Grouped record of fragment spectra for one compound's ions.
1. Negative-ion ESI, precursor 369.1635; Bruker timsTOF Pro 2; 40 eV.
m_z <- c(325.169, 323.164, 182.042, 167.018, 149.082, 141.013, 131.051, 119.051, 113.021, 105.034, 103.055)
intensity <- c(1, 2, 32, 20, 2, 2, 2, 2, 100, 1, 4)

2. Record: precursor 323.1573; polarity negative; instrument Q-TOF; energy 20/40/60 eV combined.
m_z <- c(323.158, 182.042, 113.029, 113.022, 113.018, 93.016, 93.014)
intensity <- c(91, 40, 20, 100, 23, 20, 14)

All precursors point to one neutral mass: 324.1653 from 369.1635 as [M+HCOO]-; 324.1646 from 323.1573 as [M-H]-.
FORMULA	C17H22F2N2O2
FRAGMENTS	from the [M-H]- precursor, 182.042 C9H6F2NO-, 113.022 C6H3F2-, 93.014 C6H2F-
SMILES	CC(NC(=O)NC1C2CCOC2C1(C)C)c1ccc(F)c(F)c1
NAME	1-[1-(3,4-difluorophenyl)ethyl]-3-{7,7-dimethyl-2-oxabicyclo[3.2.0]heptan-6-yl}urea
